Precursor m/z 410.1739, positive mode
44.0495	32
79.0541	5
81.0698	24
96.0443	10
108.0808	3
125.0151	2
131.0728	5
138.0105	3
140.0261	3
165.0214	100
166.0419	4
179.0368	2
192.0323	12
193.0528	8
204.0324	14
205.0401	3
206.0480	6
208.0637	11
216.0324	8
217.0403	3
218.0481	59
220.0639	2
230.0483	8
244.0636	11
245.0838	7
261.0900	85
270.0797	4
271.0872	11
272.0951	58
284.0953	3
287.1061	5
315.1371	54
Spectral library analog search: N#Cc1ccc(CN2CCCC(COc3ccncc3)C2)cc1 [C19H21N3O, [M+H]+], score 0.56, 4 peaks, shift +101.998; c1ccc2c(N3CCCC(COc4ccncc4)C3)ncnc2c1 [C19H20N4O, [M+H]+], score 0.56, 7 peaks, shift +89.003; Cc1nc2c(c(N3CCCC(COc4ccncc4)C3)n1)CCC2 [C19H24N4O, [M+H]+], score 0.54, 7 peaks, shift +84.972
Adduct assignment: [M+H]+
Calc. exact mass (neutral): 409.1669
Formulas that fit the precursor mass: C22H24ClN5O (-0.8 ppm), C10H29FN7O5PS (-1.5 ppm), C16H29Cl2F4N3 (-2.1 ppm), C25H25F2NS (-2.3 ppm), C10H27ClF2N9O2P (-3.8 ppm); 63 CHNOPSFCl formulas within 5 ppm
Molecular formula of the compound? C22H24ClN5O
Precursor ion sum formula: C22H25ClN5O+
Structural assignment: CN1Cc2cc(Cl)ccc2-n2c(nnc2C2CCC(Oc3ccccn3)CC2)C1
So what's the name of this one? Balovaptan
MS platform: Orbitrap ID-X
Collision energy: 60% (normalized)
